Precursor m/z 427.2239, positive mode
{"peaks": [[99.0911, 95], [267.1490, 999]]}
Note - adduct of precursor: [M+H]+. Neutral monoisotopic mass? 426.2168. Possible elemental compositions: C25H26N6O (-0.4 ppm), C14H31FN8O4S (-1.6 ppm), C15H32F2N8S2 (+1.6 ppm), C24H30F4O2 (-3.7 ppm), C13H30N8O8 (-4.8 ppm); 52 CHNOPSFCl formulas within 5 ppm. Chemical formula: C25H26N6O. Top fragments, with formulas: 267.1490 C17H19N2O+, 99.0911 C5H11N2+. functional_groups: amide; tertiary amine; benzene ring; piperazine. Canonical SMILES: Cc1ccc(-n2nnnc2CN2CCN(C(=O)Cc3cccc4ccccc34)CC2)cc1. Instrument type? Orbitrap ID-X. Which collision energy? NCE 20.
